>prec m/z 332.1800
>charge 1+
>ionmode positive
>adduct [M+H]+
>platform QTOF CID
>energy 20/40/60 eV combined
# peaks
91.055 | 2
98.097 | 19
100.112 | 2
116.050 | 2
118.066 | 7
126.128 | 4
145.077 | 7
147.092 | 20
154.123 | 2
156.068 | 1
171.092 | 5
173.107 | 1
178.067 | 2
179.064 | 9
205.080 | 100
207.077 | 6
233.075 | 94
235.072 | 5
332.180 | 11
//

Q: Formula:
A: C18H25N3OS
Q: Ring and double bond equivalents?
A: 8
Q: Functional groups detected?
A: amide; nitrile; thioether; pyridine
Q: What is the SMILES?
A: N1(C(=O)C(C)Sc2nc(C)c(C)c(C)c2C#N)CCCCCC1
